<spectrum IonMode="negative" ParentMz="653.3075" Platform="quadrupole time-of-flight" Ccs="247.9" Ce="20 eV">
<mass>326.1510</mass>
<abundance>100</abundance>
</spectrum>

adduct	[2M-H]-
formula	C18H21N3O3
precursor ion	C36H41N6O6-
fragments	326.1510 C18H20N3O3-
